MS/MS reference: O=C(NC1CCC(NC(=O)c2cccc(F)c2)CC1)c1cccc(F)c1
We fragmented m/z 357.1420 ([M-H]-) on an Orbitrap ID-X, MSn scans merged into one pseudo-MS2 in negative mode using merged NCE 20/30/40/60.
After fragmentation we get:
[41.9981, 100] CNO-, [75.0237, 12] C6H3-, [95.0299, 7] C6H4F-, [138.0350, 87], [218.0981, 14] C13H13FNO-,
[357.1394, 52]
